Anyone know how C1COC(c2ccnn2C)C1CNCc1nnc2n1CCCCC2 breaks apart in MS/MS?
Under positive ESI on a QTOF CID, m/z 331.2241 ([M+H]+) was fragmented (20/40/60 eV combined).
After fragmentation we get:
'179.130': 100 (C9H15N4+) | '150.103': 54 (C8H12N3+) | '138.103': 53 (C7H12N3+) | '331.225': 33 (C17H27N6O+) | '96.056': 17 (C4H6N3+) | '95.061': 5 (C5H7N2+) |
'167.130': 4 (C8H15N4+) | '83.049': 3 (C5H7O+) | '153.103': 3 (C8H13N2O+) | '96.081': 2 (C6H10N+)
